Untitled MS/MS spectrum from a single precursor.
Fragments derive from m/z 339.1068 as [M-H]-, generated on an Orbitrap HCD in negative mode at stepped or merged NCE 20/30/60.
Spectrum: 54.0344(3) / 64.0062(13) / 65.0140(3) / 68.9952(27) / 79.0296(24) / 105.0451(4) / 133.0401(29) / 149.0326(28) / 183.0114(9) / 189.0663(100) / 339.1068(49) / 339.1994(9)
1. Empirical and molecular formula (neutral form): C15H15F3N4O2
2. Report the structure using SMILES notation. CCC(=O)Nc1ccc(NC(=O)c2cc(C(F)(F)F)nn2C)cc1
